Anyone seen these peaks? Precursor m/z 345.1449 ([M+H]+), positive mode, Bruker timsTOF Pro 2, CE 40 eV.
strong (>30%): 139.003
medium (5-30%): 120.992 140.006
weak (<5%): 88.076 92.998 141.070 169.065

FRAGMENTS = 139.003 C6H3O4+, 120.992 C6HO3+, 92.998 C5HO2+
FORMULA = C18H20N2O5
GROUPS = carboxylic acid; amide; tertiary amine; benzene ring; morpholine; furan
SMILES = O=C(O)c1coc(C(=O)NCC(c2ccccc2)N2CCOCC2)c1
